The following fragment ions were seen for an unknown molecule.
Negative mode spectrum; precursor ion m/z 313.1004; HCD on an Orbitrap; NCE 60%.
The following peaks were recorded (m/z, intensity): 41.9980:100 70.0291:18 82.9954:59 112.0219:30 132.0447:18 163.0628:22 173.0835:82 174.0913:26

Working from [M-H]-: M = 313.1004 + 1.0073 = 314.1077 Da.
Formula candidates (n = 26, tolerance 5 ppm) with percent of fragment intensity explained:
C10H15FN8OS +1.0 ppm, 94%
C10H23N2O5PS +3.7 ppm, 89%
C17H18N2O2S -3.9 ppm, 100%
C8H20FN6O2PS -4.2 ppm, 95%
C9H20ClFN6OS -4.8 ppm, 89%
Fragment-based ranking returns C17H18N2O2S; error = -3.9 ppm, RDBE = 10.
What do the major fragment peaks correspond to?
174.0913 C11H12NO-, loss of C6H5NOS
173.0835 C11H11NO-, loss of C6H6NOS
163.0628 C9H9NO2-, loss of C8H8NS
112.0219 C5H6NS-, loss of C12H11NO2
82.9954 C4H3S-, loss of C13H14N2O2
70.0291 C3H4NO-, loss of C14H13NOS
41.9980 CNO-, loss of C16H17NOS; cyanate
Rough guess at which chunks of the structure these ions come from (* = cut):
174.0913 *Cc1ccc(NC(=O)C2CC2)cc1
173.0835 *Cc1ccc(NC(=O)C2CC2)cc1
163.0628 *C(=O)Cc1ccc(NC(*)=O)cc1
112.0219 *NCc1cccs1
What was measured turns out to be O=C(Cc1ccc(NC(=O)C2CC2)cc1)NCc1cccs1, i.e. C17H18N2O2S.
